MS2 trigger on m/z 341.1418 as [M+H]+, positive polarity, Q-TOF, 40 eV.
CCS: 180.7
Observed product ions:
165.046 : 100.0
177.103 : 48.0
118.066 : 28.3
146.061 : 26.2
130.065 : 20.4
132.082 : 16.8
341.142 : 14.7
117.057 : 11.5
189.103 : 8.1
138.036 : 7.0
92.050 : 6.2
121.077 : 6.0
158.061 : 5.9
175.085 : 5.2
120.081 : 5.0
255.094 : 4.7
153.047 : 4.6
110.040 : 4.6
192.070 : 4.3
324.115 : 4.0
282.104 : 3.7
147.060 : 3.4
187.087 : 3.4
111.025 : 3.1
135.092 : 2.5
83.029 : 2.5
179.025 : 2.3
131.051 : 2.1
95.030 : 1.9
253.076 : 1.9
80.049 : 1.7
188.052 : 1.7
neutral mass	340.1336
precursor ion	C18H18FN4O2+
fragments	175.085 C10H11N2O+; 165.046 C8H6FN2O+; 138.036 C7H5FNO+; 130.065 C9H8N+; 121.077 C7H9N2+; 120.081 C8H10N+; 118.066 C8H8N+; 92.050 C6H6N+
formula	C18H17FN4O2
rdbe	12
groups	lactam; aniline nitrogen; benzene ring; pyridine; aryl fluoride
name	(4S,5R)-4-{[(5-fluoro-1,3-benzoxazol-2-yl)amino]methyl}-1-methyl-5-(pyridin-3-yl)pyrrolidin-2-one
smiles	CN1C(=O)CC(CNc2nc3cc(F)ccc3o2)C1c1cccnc1
